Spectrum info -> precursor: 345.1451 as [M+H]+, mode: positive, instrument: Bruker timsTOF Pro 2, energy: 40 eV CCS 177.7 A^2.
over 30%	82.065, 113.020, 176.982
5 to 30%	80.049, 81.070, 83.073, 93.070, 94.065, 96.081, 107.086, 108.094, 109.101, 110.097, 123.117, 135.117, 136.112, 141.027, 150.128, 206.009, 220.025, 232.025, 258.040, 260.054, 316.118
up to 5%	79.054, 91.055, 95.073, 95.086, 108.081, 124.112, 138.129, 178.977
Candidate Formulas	C11H20N8O3S (-0.2 ppm), C16H22F2N2O2S (+2.4 ppm), C12H22F2N2O7 (-4.9 ppm), C11H25FN4O3S2 (+7.6 ppm), C16H19F3N2O3 (+8.9 ppm); 70 CHNOPSFCl formulas within 10 ppm
Formula	C16H22F2N2O2S
Name	1-(3,5-difluorobenzenesulfonyl)-4-(3,3-dimethylazetidin-2-yl)piperidine
Smiles	c1c(F)cc(F)cc1S(=O)(=O)N1CCC(C2NCC2(C)C)CC1
